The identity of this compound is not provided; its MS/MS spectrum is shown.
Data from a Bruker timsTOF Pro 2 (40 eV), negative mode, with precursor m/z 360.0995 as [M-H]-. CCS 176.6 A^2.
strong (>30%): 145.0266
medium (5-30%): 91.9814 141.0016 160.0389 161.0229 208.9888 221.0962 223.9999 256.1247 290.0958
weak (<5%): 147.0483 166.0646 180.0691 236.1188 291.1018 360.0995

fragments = 290.0958 C14H16N3O2S-; 208.9888 C7H4F3O2S-; 145.0266 C7H4F3-
formula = C15H18F3N3O2S
rdbe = 7
smiles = Cc1nn(C)c(C)c1CCNS(=O)(=O)c1ccccc1C(F)(F)F
